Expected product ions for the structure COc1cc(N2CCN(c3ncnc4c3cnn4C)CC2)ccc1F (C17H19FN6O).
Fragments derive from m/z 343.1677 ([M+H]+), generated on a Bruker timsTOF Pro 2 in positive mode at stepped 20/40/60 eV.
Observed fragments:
mz,intensity,formula
133.0515,17,
149.0818,10,
162.0780,23,
176.0936,78,C8H10N5+
202.1094,22,
343.1686,100,C17H20FN6O+
CCS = 185.3
